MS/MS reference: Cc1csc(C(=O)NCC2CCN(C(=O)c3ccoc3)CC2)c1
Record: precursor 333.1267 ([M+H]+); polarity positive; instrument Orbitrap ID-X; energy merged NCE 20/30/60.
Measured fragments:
tall, above 30% of base peak: 125.0051 / 333.1267 / 95.0122
medium, 5-30%: 98.0961 / 235.1077
short, below 5%: 192.1017
